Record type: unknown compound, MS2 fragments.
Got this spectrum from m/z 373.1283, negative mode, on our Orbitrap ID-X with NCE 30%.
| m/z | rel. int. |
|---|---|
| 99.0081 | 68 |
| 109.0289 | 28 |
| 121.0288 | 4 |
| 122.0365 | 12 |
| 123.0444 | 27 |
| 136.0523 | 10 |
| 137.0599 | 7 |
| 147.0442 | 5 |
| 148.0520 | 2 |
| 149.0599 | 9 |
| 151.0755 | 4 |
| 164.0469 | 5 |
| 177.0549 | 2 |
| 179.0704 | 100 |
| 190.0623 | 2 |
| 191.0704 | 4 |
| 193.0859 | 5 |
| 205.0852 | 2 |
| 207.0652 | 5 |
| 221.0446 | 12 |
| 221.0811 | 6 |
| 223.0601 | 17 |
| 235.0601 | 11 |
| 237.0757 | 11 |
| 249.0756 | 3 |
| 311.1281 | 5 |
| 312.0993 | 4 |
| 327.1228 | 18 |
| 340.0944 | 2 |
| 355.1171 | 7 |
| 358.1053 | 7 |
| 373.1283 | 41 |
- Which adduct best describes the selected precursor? [M-H]-
- Precursor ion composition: C20H21O7-
- Main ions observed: 179.0704 C10H11O3-; 109.0289 C6H5O2-; 99.0081 C4H3O3-
- Can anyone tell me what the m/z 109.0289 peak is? C6H5O2-
- Top-ranked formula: C20H22O7
- Compound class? Lignans, neolignans and related compounds > Furanoid lignans > Tetrahydrofuran lignans
- Top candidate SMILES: COc1cc(CC2COC(=O)C2(O)Cc2ccc(O)c(OC)c2)ccc1O
